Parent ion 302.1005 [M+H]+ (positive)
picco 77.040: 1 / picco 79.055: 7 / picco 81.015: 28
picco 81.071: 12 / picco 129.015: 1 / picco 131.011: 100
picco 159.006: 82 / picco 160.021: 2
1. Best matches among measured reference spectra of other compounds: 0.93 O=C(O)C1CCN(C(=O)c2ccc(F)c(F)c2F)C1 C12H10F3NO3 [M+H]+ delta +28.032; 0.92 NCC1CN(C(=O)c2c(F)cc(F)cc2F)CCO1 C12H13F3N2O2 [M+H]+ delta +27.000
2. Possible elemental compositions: C7H14F3N7OS (-0.1 ppm), C14H14F3NO3 (+2.1 ppm), C16H15NO5 (-6.0 ppm), C11H15N3O7 (+7.4 ppm), C9H15N7O3S (-8.3 ppm); 45 CHNOPSFCl formulas within 10 ppm
3. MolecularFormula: C14H14F3NO3
4. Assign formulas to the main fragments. 159.006 C7H2F3O+; 131.011 C6H2F3+; 81.071 C6H9+
5. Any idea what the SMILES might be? O=C(NC1CCC(C(=O)O)CC1)c1ccc(F)c(F)c1F
6. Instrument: Bruker timsTOF Pro 2
7. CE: 60 eV
8. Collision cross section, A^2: 161.5
